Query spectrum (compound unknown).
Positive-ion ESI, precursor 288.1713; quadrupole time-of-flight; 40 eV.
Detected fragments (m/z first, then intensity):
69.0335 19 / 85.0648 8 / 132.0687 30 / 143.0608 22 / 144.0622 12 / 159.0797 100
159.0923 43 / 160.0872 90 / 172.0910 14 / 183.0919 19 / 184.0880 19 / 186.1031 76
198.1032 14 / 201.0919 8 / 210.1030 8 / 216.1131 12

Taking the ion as [M+H]+, the neutral mass is 288.1713 - 1.0073 = 287.1640 Da.
Candidate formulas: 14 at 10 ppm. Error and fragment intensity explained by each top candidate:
C9H21N9S -0.1 ppm, 10%
C7H23FN7O2P +1.9 ppm, 62%
C16H21N3O2 +2.3 ppm, 93%
C11H21F4N3O +6.8 ppm, 29%
C9H18FN9O +7.6 ppm, 71%
Of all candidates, C16H21N3O2 explains the product ions best (+2.3 ppm, RDBE 8).
Working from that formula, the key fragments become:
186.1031 C11H12N3+, loss of C5H10O2
184.0880 C11H10N3+, loss of C5H12O2
160.0872 C9H10N3+, loss of C7H12O2
143.0608 C9H7N2+, loss of C7H15NO2
69.0335 C4H5O+, loss of C12H17N3O
Assign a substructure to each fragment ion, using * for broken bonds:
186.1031 *CC(*)Nc1ncnc2c(C)cccc12
184.0880 *CC(*)Nc1ncnc2c(C)cccc12
160.0872 *Nc1ncnc2c(C)cccc12
143.0608 *c1ncnc2c(C)cccc12
The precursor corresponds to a C16H21N3O2 species with structure CCOC1CC(Nc2ncnc3c(C)cccc23)C1OC.
